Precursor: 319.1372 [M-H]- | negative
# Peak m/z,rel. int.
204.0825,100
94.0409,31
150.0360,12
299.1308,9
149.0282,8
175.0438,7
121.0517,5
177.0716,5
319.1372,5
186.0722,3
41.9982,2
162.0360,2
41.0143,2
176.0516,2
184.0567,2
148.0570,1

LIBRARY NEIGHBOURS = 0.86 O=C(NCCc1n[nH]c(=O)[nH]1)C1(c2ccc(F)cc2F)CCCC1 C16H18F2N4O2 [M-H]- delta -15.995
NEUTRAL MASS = 320.1449
FORMULA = C16H18F2N4O
DIAGNOSTIC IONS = 41.9982 = cyanate
GROUPS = amide, benzene ring, aryl fluoride
SMILES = CC(NC(=O)C1(c2ccc(F)cc2F)CCCC1)c1ncn[nH]1
INSTRUMENT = Orbitrap ID-X, MSn scans merged into one pseudo-MS2
COLLISION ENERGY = merged NCE 15/20/40/60
